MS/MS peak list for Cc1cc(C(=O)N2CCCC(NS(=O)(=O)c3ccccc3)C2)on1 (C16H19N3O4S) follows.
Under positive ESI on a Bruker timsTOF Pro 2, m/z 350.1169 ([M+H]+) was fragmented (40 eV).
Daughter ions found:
77.0387;54 [C6H5+]
82.0289;522 [C4H4NO+]
84.0812;136 [C5H10N+]
110.0242;1000 [C5H4NO2+]
125.0065;44 [C6H5OS+]
139.0509;76 [C6H7N2O2+]
179.0812;23 [C9H11N2O2+]
193.0976;313 [C10H13N2O2+]
Ion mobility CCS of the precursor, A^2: 178.2
